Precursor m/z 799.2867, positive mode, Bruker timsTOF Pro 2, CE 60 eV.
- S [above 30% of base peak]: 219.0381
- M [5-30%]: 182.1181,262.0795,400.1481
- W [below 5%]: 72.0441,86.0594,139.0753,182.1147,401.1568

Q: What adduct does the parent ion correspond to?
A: [2M+H]+
Q: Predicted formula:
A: C18H20F3N3O4
Q: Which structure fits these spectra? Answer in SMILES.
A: CCc1ccc(C2COCCN2C(=O)Nc2cnc(C(F)(F)F)cc2OC)o1
